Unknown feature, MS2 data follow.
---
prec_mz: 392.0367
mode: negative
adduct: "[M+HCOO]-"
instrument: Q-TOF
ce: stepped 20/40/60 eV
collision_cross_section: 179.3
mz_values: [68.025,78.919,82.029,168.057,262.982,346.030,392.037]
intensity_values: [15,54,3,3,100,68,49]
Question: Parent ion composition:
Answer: C15H15BrN5O3-
Question: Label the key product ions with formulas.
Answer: 346.030 C14H13BrN5O-; 262.982 C11H8BrN2O-; 78.919 Br-
Question: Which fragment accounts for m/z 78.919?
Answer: Br-
Question: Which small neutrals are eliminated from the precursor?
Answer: CH2O2 (formic acid from the adduct) to 346.030
Question: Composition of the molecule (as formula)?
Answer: C14H14BrN5O
Question: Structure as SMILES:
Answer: N#Cc1ccc(N2CCC(O)(Cn3ccnn3)C2)c(Br)c1
Question: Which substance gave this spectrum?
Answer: 3-bromo-4-{3-hydroxy-3-[(1H-1,2,3-triazol-1-yl)methyl]pyrrolidin-1-yl}benzonitrile
